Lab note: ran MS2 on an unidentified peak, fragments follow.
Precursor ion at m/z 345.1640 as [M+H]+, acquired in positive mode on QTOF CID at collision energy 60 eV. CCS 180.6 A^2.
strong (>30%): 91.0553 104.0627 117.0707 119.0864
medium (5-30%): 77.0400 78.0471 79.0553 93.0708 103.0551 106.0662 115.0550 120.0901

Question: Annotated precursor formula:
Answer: C19H25N2O2S+
Question: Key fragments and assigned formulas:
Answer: 119.0864 C9H11+; 117.0707 C9H9+; 91.0553 C7H7+
Question: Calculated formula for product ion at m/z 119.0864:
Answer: C9H11+
Question: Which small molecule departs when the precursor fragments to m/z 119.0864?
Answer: C10H14N2O2S
Question: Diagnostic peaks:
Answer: 91.0553 = benzyl/tropylium; 77.0400 = phenyl
Question: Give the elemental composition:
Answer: C19H24N2O2S
Question: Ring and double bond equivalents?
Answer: 9
Question: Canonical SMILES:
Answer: N(CC1(c2ccccn2)CCC1)S(=O)(=O)Cc1ccc(CC)cc1
